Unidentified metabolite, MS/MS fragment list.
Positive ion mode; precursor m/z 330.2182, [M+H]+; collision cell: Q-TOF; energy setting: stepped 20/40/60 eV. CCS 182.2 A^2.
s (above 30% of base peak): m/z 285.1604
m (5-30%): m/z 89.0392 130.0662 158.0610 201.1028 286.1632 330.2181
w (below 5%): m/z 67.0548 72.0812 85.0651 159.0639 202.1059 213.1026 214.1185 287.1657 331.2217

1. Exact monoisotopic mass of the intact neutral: 329.2103
2. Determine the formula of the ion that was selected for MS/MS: C19H28N3O2+
3. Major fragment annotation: 285.1604 C17H21N2O2+, 201.1028 C12H13N2O+, 158.0610 C10H8NO+, 130.0662 C9H8N+, 85.0651 C5H9O+
4. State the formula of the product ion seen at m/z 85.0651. C5H9O+
5. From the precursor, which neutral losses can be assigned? C2H7N (dimethylamine or ethylamine) to 285.1604
6. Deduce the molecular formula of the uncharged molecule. C19H27N3O2
7. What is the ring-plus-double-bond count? 8
8. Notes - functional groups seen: amide, tertiary amine, benzene ring, indole
9. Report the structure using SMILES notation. CN(C)CCN(CC1CCCO1)C(=O)c1cc2ccccc2n1C
